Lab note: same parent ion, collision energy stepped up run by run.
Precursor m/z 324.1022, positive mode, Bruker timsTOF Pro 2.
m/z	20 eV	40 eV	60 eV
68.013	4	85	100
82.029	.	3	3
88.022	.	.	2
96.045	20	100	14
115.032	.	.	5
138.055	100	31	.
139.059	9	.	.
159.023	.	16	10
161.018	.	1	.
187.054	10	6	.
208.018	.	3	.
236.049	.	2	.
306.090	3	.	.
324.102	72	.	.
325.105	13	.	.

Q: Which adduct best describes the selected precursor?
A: [M+H]+
Q: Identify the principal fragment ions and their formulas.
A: 187.054 C7H11N2O2S+; 138.055 C7H8NO2+; 96.045 C5H6NO+
Q: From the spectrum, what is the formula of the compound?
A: C14H17N3O4S
Q: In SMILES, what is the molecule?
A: CCOC(=O)c1sc(NC(=O)c2c(CC)noc2C)nc1C
